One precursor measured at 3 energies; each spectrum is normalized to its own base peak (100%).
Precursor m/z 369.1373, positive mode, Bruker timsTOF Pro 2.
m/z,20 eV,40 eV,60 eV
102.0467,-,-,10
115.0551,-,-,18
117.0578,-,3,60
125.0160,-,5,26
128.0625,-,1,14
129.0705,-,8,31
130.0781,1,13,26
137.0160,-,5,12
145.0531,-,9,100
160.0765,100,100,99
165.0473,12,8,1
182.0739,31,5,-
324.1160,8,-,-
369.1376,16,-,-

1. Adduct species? [M+H]+
2. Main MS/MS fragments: 182.0739 C10H13ClN+, 165.0473 C10H10Cl+, 160.0765 C10H10NO+, 137.0160 C8H6Cl+, 130.0781 C10H10+, 129.0705 C10H9+, 128.0625 C10H8+, 125.0160 C7H6Cl+
3. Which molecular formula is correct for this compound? C21H21ClN2O2
4. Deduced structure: COc1ccc2[nH]cc(CC(=O)NCC3(c4cccc(Cl)c4)CC3)c2c1
